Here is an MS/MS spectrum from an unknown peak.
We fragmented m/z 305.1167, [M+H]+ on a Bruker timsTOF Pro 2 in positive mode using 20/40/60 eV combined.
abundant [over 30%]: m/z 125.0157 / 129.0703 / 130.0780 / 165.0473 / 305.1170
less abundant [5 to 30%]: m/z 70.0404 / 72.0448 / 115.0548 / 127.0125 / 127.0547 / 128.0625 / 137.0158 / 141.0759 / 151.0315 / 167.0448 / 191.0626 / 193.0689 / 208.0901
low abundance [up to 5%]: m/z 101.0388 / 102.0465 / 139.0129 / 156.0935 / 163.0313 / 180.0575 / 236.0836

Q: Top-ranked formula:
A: C15H17ClN4O
Q: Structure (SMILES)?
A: CC(C(=O)NC1(c2ccccc2Cl)CCC1)n1cncn1
